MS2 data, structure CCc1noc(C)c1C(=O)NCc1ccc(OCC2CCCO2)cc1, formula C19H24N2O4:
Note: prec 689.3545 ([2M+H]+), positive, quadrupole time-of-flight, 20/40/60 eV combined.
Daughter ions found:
mz	RA
85.0638	17
96.0442	10
107.0504	13
138.0549	29
191.1055	80
345.1821	100
